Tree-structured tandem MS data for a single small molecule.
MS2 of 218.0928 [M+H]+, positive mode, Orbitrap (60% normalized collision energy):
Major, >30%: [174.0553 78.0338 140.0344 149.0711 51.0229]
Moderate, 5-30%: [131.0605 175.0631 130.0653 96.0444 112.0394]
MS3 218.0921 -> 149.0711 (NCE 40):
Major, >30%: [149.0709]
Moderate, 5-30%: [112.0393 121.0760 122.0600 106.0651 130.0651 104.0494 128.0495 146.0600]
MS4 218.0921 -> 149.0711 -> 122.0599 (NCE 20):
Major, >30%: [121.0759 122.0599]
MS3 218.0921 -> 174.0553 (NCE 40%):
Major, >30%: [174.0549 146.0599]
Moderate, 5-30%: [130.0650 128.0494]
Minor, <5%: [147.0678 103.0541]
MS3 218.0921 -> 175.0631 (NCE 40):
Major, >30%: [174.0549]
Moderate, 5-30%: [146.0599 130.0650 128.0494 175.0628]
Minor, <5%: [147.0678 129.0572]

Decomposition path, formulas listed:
C11H12N3O2+ -(CH4N2)-> C10H8NO2+
C11H12N3O2+ -(CH3N2)-> C10H9NO2+
1. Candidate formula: C11H11N3O2
2. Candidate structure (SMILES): Cc1cc(C)n(-c2ccc(C(=O)O)cn2)n1
